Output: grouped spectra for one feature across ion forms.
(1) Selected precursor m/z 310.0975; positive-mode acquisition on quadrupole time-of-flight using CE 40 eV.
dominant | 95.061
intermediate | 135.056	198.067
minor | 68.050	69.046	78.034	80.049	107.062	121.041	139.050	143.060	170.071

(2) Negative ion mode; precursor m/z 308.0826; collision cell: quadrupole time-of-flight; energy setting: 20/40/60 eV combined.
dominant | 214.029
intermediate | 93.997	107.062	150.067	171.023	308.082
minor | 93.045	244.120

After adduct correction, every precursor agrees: 309.0902 from 310.0975 as [M+H]+, 309.0899 from 308.0826 as [M-H]-.
{"formula": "C12H15N5O3S", "fragments": "from the [M-H]- precursor, 214.029 C7H8N3O3S-, 171.023 C6H7N2O2S-, 93.997 CH4NO2S-, 93.045 C5H5N2-", "smiles": "CNS(=O)(=O)c1ccc(C(=O)NC(C)c2cc[nH]n2)cn1"}
